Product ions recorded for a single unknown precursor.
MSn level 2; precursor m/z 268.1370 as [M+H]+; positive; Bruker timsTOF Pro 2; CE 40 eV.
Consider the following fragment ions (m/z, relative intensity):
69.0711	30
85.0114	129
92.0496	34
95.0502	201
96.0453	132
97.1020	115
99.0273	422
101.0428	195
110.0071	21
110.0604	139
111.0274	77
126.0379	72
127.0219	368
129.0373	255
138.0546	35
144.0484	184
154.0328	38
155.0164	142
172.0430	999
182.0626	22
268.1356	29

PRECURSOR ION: C14H22NO2S+
FORMULA: C14H21NO2S
SMILES: O=C1CC2(CCSC2)C(=O)N1CC1CCCCC1
